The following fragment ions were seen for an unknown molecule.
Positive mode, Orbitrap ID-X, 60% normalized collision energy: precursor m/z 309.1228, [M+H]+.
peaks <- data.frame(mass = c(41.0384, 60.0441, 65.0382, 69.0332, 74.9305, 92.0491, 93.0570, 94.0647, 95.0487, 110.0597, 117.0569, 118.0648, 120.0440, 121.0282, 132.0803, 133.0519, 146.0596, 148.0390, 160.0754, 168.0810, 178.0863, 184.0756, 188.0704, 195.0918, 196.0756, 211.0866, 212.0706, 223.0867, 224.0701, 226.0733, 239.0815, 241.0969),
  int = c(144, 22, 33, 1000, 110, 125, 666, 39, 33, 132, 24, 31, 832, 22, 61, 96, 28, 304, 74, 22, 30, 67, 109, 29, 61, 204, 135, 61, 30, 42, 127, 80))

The [M+H]+ assignment implies a neutral mass of 309.1228 - 1.0073 = 308.1155 Da.
22 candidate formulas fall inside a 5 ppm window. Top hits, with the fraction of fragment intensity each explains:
C8H14F2N8O3 -0.5 ppm, 90%
C13H17ClN6O +0.9 ppm, 92%
C12H17N6O2P +1.5 ppm, 98%
C18H16N2O3 -1.8 ppm, 98%
C11H13FN8O2 +3.2 ppm, 98%
Tied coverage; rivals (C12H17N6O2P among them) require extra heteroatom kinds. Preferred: C18H16N2O3, -1.8 ppm, RDBE 12.
My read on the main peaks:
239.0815 C14H11N2O2+, loss of C4H6O
212.0706 C13H10NO2+, loss of C5H7NO
211.0866 C13H11N2O+, loss of C5H6O2
148.0390 C8H6NO2+, loss of C10H11NO
120.0440 C7H6NO+, loss of C11H11NO2
93.0570 C6H7N+, loss of C12H10NO3
92.0491 C6H6N+, loss of C12H11NO3
69.0332 C4H5O+, loss of C14H12N2O2
41.0384 C3H5+, loss of C15H12N2O3
The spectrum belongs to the C18H16N2O3 compound Cc1ccc2c(c1)NC(=O)c1cc(NC(=O)C3CC3)ccc1O2.
